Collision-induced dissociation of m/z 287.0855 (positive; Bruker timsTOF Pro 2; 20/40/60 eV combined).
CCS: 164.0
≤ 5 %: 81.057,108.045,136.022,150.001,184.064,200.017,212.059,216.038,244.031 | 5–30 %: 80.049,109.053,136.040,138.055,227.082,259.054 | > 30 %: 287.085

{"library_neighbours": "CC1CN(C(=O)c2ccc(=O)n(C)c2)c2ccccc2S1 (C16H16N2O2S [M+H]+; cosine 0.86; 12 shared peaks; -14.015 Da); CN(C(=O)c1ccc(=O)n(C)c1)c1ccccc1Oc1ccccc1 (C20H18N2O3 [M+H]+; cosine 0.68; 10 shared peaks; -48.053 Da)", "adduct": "[M+H]+", "formula": "C15H14N2O2S", "smiles": "Cn1cc(C(=O)N2CCSc3ccccc32)ccc1=O", "name": "5-(3,4-dihydro-2H-1,4-benzothiazine-4-carbonyl)-1-methyl-1,2-dihydropyridin-2-one"}
